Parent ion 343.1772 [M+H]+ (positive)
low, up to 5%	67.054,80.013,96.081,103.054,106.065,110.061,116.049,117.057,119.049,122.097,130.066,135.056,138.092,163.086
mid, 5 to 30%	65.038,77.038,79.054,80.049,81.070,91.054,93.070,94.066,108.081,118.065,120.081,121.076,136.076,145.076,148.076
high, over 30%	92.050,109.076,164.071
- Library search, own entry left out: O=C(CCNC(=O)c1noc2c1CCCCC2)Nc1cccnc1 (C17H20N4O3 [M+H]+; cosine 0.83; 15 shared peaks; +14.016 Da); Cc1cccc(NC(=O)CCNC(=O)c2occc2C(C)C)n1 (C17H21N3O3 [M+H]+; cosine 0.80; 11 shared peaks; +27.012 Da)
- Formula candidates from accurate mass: C18H22N4O3 (+2.1 ppm), C9H27N8O2PS (-4.7 ppm), C18H22F4N2 (-5.8 ppm); 47 CHNOPSFCl formulas within 10 ppm
- Elemental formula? C18H22N4O3
- Which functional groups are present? amide; pyridine
- Any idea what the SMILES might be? Cc1cccc(NC(=O)CCNC(=O)c2noc3c2CCCCC3)n1
- Which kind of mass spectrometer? Bruker timsTOF Pro 2
- Collision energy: 60 eV
- Collision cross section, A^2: 186.3
